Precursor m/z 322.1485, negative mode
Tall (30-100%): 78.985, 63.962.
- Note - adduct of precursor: [M-H]-
- Exact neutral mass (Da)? 323.1555
- What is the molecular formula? C17H25NO3S
- Determine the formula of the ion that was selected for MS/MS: C17H24NO3S-
- Write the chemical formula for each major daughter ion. 78.985 CH3O2S-, 63.962 O2S-
- Write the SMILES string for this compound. Cc1cccc(C2(C(=O)NCCCS(C)(=O)=O)CCCC2)c1
- Which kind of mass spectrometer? Bruker timsTOF Pro 2
- Collision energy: 40 eV
- CCS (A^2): 176.1
